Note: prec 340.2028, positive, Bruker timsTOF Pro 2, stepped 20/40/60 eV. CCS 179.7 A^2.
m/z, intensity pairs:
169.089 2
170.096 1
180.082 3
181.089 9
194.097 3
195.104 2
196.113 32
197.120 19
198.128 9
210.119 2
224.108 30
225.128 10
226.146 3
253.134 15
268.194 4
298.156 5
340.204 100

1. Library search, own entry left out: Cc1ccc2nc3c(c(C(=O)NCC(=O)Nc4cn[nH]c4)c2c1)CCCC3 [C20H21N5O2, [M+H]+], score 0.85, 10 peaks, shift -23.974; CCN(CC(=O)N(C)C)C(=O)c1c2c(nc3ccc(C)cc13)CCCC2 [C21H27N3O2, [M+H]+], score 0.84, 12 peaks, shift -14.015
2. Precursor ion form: [M+H]+
3. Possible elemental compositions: C20H25N3O2 (+2.5 ppm), C13H22FN9O (+7.0 ppm), C17H29N3O2S (-7.4 ppm), C14H30ClN3O4 (+9.0 ppm), C25H25N (-9.4 ppm); 29 CHNOPSFCl formulas within 10 ppm
4. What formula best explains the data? C20H25N3O2
5. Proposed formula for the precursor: C20H26N3O2+
6. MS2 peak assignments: 253.134 C16H17N2O+, 224.108 C15H14NO+, 197.120 C14H15N+, 196.113 C14H14N+, 181.089 C13H11N+
7. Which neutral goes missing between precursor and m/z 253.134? C4H9NO
8. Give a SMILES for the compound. Cc1ccc2nc3c(c(C(=O)N(CC(N)=O)C(C)C)c2c1)CCCC3
